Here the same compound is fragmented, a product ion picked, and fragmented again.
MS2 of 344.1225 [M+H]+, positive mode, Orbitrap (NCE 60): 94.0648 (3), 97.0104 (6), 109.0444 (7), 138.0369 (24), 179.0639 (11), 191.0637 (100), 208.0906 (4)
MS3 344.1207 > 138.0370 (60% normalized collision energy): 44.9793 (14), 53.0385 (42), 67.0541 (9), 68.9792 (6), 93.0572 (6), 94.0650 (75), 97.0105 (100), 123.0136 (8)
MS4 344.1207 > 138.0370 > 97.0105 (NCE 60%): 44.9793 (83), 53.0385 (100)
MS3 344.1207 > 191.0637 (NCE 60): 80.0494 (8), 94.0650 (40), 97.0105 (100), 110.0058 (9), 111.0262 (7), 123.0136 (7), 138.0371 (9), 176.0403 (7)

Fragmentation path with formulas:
C18H19FN3OS+ -(C8H8FNO)-> C10H11N2S+
Which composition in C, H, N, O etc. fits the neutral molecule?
C18H18FN3OS
Inferred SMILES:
Cn1cc(-c2cccs2)nc1CCNC(=O)Cc1ccc(F)cc1
